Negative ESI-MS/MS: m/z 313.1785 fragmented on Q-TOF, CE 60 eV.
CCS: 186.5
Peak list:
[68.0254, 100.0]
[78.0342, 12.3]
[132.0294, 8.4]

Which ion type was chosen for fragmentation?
[M-H]-
What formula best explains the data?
C16H22N6O
Substructures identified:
urea; pyridine; piperidine
Structure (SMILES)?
CCC(NC(=O)N1CCCC(n2cncn2)C1)c1ccncc1
